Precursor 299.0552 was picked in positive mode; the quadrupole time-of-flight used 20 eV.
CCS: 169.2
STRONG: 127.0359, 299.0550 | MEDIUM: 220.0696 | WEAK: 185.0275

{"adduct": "[M+H]+", "formula": "C14H12F2O3S", "precursor_ion": "C14H13F2O3S+", "fragments": "220.0696 C13H10F2O+, 185.0275 C8H9O3S+, 127.0359 C7H5F2+", "rdbe": "8", "groups": "sulfone, benzene ring, aryl fluoride", "smiles": "c1(F)cccc(COc2ccc(S(C)(=O)=O)cc2)c1F"}
